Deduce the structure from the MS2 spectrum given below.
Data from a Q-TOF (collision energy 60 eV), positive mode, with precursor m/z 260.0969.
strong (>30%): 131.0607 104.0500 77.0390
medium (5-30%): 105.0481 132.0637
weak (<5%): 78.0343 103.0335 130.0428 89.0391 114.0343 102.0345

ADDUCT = [M+H]+
NEUTRAL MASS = 259.0892
DIAGNOSTIC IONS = 77.0390 = phenyl
FORMULA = C12H13N5S
RDBE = 9
SMILES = CCc1nsc(NCc2ccc3[nH]cnc3c2)n1
